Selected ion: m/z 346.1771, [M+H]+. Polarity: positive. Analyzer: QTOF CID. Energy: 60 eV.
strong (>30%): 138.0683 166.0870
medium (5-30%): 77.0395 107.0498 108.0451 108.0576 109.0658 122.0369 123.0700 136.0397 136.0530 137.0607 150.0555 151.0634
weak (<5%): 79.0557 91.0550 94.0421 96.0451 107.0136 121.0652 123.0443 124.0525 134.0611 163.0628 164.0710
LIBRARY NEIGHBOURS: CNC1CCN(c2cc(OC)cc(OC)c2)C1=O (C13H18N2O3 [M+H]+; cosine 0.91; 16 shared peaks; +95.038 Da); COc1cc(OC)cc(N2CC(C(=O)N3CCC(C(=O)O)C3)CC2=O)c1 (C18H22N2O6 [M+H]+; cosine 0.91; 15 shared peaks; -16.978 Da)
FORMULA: C18H23N3O4
FRAGMENTS: 166.0870 C9H12NO2+, 151.0634 C8H9NO2+, 150.0555 C8H8NO2+, 137.0607 C8H9O2+, 136.0397 C7H6NO2+, 123.0700 C7H9NO+, 109.0658 C7H9O+, 77.0395 C6H5+
DIAGNOSTIC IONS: 77.0395 = phenyl
SMILES: N1(c2cc(OC)cc(OC)c2)CCC(N(C)Cc2cnoc2C)C1=O
NAME: 1-(3,5-dimethoxyphenyl)-3-{methyl[(5-methyl-1,2-oxazol-4-yl)methyl]amino}pyrrolidin-2-one
